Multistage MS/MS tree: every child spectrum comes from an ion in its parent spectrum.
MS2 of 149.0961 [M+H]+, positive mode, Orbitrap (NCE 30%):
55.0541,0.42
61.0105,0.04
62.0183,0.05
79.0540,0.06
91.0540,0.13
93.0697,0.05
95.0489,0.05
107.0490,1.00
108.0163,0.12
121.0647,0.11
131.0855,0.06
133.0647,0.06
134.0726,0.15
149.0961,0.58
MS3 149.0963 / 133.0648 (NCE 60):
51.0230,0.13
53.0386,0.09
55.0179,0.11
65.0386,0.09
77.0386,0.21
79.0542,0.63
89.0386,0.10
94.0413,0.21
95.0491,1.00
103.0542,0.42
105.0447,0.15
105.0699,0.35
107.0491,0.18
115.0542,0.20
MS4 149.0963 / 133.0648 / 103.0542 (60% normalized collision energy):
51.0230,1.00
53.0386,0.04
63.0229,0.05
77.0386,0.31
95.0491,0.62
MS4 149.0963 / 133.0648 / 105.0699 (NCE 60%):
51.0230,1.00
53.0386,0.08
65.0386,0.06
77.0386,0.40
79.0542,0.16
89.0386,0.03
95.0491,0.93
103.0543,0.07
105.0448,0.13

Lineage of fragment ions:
C10H13O+, minus CH4 gives C9H9O+, minus CH2O gives C8H7+
C10H13O+, minus CH4 gives C9H9O+, minus CO gives C8H9+
1. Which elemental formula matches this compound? C10H12O
2. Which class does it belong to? Tropones
3. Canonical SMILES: CC(C)c1cccc(=O)cc1
4. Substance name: Nezukone
5. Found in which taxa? Etlingera elatior, Alpinia zerumbet
